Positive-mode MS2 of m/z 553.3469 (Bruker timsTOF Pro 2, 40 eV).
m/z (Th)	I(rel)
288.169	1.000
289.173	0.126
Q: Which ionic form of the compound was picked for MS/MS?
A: [2M+Na]+
Q: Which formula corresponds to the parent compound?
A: C14H23N3O2
Q: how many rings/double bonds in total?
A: 5
